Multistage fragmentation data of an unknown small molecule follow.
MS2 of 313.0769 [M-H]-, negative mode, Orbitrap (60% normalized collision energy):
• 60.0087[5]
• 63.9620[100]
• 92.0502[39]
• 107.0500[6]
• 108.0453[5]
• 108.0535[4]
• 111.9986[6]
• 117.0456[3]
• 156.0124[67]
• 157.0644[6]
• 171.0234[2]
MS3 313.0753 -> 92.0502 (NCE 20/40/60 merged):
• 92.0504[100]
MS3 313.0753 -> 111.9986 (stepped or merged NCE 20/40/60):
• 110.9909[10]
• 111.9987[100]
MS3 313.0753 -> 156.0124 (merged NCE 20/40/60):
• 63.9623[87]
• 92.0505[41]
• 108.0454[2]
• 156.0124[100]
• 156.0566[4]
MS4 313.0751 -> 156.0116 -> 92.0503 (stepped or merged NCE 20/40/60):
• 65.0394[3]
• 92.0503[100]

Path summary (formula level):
C15H13N4O2S- -(C9H7N3O2S)-> C6H6N-
C15H13N4O2S- -(C10H9N4O)-> C5H4OS-
C15H13N4O2S- -(C9H7N3)-> C6H6NO2S- -(O2S)-> C6H6N-
- Formula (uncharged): C15H14N4O2S
- Assigned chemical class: Azoles / Pyrazoles
- SMILES: Nc1ccc(S(=O)(=O)Nc2ccnn2-c2ccccc2)cc1
- Name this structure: sulfaphenazole
